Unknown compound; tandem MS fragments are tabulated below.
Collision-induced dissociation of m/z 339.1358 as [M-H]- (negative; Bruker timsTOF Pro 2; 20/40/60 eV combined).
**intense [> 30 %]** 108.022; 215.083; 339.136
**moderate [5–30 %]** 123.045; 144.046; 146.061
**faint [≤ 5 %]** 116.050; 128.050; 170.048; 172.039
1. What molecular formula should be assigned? C19H20N2O4
2. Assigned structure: COc1ccc(OCCNC(=O)C2CC(=O)Nc3ccccc32)cc1
3. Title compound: N-[2-(4-methoxyphenoxy)ethyl]-2-oxo-1,2,3,4-tetrahydroquinoline-4-carboxamide
